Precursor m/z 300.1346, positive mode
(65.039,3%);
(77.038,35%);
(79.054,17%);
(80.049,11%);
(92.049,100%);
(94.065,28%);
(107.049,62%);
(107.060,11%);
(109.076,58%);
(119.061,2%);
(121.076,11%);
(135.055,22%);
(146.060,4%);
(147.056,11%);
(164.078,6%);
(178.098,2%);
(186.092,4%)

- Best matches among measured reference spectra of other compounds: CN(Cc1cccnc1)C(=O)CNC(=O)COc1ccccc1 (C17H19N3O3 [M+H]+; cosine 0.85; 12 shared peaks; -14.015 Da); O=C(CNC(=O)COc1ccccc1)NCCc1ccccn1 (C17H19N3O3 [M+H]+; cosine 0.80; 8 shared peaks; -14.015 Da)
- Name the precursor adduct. [M+H]+
- Formula: C16H17N3O3
- Product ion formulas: 135.055 C7H7N2O+, 109.076 C6H9N2+, 107.049 C7H7O+, 94.065 C6H8N+, 92.049 C6H6N+, 80.049 C5H6N+, 79.054 C6H7+, 77.038 C6H5+
- Connectivity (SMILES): O=C(CNC(=O)COc1ccccc1)NCc1cccnc1
- Instrument: Bruker timsTOF Pro 2
- CE: 40 eV
- Collision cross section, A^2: 159.7
